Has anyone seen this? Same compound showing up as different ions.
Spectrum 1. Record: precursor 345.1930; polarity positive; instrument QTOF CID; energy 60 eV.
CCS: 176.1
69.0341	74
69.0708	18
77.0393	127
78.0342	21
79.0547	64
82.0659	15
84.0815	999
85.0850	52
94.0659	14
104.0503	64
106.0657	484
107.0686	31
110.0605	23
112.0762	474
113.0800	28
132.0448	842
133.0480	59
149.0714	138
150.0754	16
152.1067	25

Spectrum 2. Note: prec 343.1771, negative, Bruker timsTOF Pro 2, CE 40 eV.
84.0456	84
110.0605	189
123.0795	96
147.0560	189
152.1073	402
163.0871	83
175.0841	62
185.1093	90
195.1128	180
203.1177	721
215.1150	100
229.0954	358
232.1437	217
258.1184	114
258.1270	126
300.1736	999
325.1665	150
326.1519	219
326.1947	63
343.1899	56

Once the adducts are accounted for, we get 344.1857 from 345.1930 as [M+H]+, 344.1844 from 343.1771 as [M-H]-.
Question: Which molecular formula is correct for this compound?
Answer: C18H24N4O3
Question: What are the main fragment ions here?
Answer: from the [M-H]- precursor, 326.1519 C18H20N3O3-; 300.1736 C17H22N3O2-; 232.1437 C13H18N3O-; 203.1177 C12H15N2O-; 152.1073 C9H14NO-
Question: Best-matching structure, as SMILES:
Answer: NC(=O)Nc1cccc(CNC(=O)C2CCCN(C(=O)C3CC3)C2)c1
